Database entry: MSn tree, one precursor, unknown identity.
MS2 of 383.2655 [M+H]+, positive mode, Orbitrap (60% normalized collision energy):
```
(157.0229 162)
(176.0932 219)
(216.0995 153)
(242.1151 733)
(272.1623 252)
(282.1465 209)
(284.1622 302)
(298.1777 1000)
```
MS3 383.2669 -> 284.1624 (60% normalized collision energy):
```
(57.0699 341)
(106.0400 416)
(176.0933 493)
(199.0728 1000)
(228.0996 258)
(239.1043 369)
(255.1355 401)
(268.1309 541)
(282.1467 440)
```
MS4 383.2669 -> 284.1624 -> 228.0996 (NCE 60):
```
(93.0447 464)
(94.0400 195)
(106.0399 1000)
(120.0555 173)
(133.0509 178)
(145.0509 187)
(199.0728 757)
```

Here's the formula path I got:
C20H31N8+ -(C6H13N)-> C14H18N7+ -(C4H8)-> C10H10N7+
1. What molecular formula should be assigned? C20H30N8
2. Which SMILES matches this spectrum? CC(C)C1CN(c2nc(Nc3cc(C(C)(C)C)[nH]n3)c3cc[nH]c3n2)CCN1
3. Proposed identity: spastazoline
